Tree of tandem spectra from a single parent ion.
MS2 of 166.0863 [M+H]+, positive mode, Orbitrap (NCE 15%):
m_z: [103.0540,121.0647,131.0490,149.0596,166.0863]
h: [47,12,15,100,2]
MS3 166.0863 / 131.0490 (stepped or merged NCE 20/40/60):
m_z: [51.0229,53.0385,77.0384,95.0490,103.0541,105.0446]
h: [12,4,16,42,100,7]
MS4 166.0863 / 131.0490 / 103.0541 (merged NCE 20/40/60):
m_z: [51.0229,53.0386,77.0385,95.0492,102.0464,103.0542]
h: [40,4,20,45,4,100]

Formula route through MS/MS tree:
C9H12NO2+, minus H5NO gives C9H7O+, minus CO gives C8H7+
formula	C9H11NO2
class	Organic acids and derivatives / Carboxylic acids and derivatives
smiles	CC(N)(C(=O)O)c1ccccc1
